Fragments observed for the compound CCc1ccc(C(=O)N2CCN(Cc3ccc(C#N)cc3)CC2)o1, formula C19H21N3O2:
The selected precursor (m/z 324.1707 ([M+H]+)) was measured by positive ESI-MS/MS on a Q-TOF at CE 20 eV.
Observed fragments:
+++, over 30%: 324.1709 [C19H22N3O2+]; 123.0444 [C7H7O2+]
++, 5 to 30%: 281.1291 [C17H17N2O2+]; 166.0867 [C9H12NO2+]; 228.1136 [C13H14N3O+]; 113.0712 [C5H9N2O+]
+, up to 5%: 192.1023 [C11H14NO2+]; 200.1191 [C12H14N3+]
